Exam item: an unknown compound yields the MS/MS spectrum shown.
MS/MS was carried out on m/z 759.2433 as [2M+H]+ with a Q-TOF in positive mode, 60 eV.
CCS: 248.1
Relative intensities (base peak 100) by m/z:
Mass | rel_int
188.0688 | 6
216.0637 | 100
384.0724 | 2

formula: C15H20F3N3O3S
smiles: FC(F)(F)CNC(=O)c1ccc(CN(C2CC2)S(=O)(=O)N(C)C)cc1
